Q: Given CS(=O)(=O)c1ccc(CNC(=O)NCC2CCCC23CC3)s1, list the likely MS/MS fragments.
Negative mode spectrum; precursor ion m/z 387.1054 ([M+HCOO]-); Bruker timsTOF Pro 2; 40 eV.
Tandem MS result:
abundant: 160.9726 [C5H5O2S2-]; 261.1058 [C14H17N2OS-]. less abundant: 78.9852 [CH3O2S-]; 80.9794 [C4HS-]; 120.0821 [C8H10N-]; 152.0049 [C6H4N2OS-]; 179.1180 [C10H15N2O-]; 218.0989. low abundance: 110.0065 [C5H4NS-]; 122.0977 [C8H12N-].
